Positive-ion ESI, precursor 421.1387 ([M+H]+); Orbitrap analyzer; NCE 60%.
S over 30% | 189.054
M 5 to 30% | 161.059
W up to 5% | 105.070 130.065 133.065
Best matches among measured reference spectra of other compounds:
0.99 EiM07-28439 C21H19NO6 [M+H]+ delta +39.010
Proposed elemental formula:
C23H20N2O6
The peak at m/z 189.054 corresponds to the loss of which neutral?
C12H12N2O3
Which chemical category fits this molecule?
Carboxylic acids and derivatives
What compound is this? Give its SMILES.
Cc1c(CC(=O)NC(Cc2c[nH]c3ccccc23)C(=O)O)c(=O)oc2cc(O)ccc12
Identified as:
EiM07-20340
